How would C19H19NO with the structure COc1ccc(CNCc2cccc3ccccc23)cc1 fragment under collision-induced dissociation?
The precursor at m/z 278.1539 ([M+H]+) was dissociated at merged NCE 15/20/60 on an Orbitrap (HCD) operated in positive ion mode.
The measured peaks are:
78.0463;3
91.0541;6
95.0490;5
121.0646;100
141.0700;6
